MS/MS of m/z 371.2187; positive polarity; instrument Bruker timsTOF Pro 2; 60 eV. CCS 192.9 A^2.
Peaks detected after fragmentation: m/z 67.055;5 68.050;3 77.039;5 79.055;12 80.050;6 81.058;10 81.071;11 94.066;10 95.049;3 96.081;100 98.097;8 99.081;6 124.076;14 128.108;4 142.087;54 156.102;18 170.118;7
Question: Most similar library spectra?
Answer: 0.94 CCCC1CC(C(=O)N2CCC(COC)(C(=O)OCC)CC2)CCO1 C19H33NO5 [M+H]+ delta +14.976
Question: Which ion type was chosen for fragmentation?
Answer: [M+H]+
Question: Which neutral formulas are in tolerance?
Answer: C15H31FN2O7 (-0.3 ppm), C11H28ClFN10O (-1.6 ppm), C18H30N2O6 (+2.8 ppm); 48 CHNOPSFCl formulas within 10 ppm
Question: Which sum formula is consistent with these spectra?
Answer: C18H30N2O6
Question: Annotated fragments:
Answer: 156.102 C8H14NO2+; 142.087 C7H12NO2+; 124.076 C7H10NO+; 96.081 C6H10N+; 94.066 C6H8N+; 81.071 C6H9+; 81.058 C5H7N+; 79.055 C6H7+
Question: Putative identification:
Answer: 4-{[4-(ethoxycarbonyl)-4-(methoxymethyl)piperidine-1-carbonyl]amino}cyclohexane-1-carboxylic acid
Question: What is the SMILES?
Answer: CCOC(=O)C1(COC)CCN(C(=O)NC2CCC(C(=O)O)CC2)CC1
